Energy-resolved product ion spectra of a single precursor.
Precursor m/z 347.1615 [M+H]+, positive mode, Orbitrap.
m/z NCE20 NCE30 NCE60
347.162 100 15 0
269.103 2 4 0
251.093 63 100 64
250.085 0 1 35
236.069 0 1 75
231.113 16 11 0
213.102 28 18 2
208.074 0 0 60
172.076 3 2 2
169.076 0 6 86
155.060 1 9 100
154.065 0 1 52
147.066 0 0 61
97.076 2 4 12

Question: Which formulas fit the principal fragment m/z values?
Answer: 251.093 C14H11N4O+; 250.085 C14H10N4O+; 236.069 C13H8N4O+; 213.102 C13H13N2O+; 208.074 C12H8N4+; 169.076 C11H9N2+; 154.065 C11H8N+; 97.076 C5H9N2+
Question: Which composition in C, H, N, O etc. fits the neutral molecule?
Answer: C19H18N6O
Question: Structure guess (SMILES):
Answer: Cc1cc(C)n(Cc2cccc(C(=O)Nc3cn4cccnc4n3)c2)n1
